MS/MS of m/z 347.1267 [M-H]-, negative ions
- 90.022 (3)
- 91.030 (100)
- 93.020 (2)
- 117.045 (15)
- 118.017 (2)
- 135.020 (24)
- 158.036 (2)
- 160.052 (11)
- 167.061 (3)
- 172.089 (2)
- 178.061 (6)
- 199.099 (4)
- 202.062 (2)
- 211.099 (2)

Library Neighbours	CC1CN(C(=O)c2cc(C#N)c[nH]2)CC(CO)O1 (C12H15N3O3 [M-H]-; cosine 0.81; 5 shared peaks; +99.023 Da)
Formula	C18H16N6O2
Smiles	N#Cc1c[nH]c(C(=O)N2CCOCC2c2ncnn2-c2ccccc2)c1
Name	5-[3-(1-phenyl-1H-1,2,4-triazol-5-yl)morpholine-4-carbonyl]-1H-pyrrole-3-carbonitrile
Instrument	Bruker timsTOF Pro 2
Collision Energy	40 eV
Ccs	176.9
